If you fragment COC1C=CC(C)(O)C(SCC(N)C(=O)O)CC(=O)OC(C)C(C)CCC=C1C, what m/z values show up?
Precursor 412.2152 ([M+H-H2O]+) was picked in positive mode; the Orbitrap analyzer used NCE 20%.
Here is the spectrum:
380.1894 30 C20H30NO4S+
291.1960 30 C18H27O3+
259.1695 100 C17H23O2+
231.1756 18 C16H23O+
221.1168 13
217.1591 34
213.1635 20
203.1073 14
199.1482 28
189.0913 12
